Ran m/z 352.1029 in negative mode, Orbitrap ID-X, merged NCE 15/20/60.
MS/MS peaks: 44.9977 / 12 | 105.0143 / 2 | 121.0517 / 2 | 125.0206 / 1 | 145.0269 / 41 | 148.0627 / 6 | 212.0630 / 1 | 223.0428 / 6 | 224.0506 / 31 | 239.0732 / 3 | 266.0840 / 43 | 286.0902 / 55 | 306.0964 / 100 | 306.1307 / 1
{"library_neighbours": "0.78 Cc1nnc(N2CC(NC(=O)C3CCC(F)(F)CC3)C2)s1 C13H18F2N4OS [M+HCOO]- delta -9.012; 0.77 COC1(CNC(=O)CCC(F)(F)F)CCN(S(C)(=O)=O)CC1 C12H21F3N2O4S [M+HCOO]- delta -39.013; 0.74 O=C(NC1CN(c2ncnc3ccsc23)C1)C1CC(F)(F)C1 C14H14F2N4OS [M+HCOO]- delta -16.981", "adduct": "[M+HCOO]-", "formula": "C14H12F3N5", "precursor_ion": "C15H13F3N5O2-", "fragments": "306.0964 C14H11F3N5-; 286.0902 C14H10F2N5-; 266.0840 C14H9FN5-; 148.0627 C6H6N5-; 145.0269 C7H4F3-", "name": "1-methyl-N-[2-(2,3,4-trifluorophenyl)ethyl]-1H-pyrazolo[3,4-d]pyrimidin-4-amine", "smiles": "Cn1ncc2c(NCCc3ccc(F)c(F)c3F)ncnc21"}
